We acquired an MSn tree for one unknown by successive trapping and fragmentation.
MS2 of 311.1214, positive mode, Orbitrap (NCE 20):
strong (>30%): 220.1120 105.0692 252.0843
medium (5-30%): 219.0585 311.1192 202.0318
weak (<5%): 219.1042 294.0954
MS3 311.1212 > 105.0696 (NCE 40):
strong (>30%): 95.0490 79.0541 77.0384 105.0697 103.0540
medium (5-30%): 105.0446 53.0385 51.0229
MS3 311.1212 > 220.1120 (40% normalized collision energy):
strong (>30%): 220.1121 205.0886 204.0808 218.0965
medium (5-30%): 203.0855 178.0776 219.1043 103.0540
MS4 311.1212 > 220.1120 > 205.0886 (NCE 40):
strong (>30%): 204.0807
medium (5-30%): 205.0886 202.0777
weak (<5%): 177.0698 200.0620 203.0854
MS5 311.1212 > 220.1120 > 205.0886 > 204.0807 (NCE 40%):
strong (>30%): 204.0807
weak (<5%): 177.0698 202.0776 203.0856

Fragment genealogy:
C18H19N2OS+ -(C10H10N2OS)-> C8H9+
C18H19N2OS+ -(C2H5NOS)-> C16H14N+ -(CH3)-> C15H11N+ -(H)-> C15H10N+
Q: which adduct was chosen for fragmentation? [M+H]+. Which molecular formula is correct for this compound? C18H18N2OS. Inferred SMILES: S(CC(N)=O)c1cn(Cc2ccccc2C)c2ccccc12.
